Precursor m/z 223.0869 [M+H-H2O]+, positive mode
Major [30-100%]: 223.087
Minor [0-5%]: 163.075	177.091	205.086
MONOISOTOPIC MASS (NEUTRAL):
240.0899
Formula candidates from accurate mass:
C14H12N2O2 (+1.3 ppm), C9H15F3N2S (-2.6 ppm), C11H13FN2O3 (-3.5 ppm); 9 CHNOPSFCl formulas within 5 ppm
Assigned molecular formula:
C14H12N2O2
Which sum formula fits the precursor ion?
C14H11N2O+
Instrument:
Orbitrap ID-X
Collision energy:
NCE 20
